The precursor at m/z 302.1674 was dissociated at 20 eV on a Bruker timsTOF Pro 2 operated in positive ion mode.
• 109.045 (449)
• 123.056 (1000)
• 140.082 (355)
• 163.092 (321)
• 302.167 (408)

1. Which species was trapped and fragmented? [M+H]+
2. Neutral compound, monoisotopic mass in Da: 301.1590
3. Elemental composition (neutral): C17H20FN3O
4. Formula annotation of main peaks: 163.092 C11H12F+, 140.082 C6H10N3O+, 123.056 C6H7N2O+, 109.045 C7H6F+
5. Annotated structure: Cc1[nH]nc(C(=O)NCC2(c3ccc(F)cc3)CCC2)c1C
